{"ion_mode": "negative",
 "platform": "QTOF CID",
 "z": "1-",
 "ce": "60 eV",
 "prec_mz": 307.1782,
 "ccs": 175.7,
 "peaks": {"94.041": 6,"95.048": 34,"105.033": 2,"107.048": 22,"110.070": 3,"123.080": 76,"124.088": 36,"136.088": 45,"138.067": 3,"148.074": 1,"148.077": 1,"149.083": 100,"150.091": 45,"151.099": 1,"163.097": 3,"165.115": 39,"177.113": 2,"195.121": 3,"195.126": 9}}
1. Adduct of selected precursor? [M-H]-
2. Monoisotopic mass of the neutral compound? 308.1848
3. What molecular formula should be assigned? C15H24N4O3
4. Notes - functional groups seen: amide; morpholine
5. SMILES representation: CCCc1n[nH]c(C2CN(C(=O)COCC3CC3)CCO2)n1
